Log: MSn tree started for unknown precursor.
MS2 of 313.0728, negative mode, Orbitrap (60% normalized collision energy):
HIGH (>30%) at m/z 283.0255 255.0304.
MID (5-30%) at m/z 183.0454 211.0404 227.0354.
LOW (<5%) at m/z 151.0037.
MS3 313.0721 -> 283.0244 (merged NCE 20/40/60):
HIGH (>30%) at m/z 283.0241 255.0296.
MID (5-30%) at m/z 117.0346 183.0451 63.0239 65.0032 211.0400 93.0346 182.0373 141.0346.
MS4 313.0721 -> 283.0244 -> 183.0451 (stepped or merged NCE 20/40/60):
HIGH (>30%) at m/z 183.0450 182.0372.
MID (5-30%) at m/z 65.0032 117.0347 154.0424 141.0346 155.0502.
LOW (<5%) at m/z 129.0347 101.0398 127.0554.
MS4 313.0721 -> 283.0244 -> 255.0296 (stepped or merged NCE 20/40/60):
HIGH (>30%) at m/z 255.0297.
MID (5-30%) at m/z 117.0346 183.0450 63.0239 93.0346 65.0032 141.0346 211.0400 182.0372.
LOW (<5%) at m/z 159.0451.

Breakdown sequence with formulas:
C17H13O6- -(C2H6)-> C15H7O6- -(CO)-> C14H7O5-
Adduct: [M-H]-
Formula: C17H14O6
Np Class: Shikimates and Phenylpropanoids > Flavonoids
Name: Kumatakenin
Smiles: COc1cc(O)c2c(=O)c(OC)c(-c3ccc(O)cc3)oc2c1
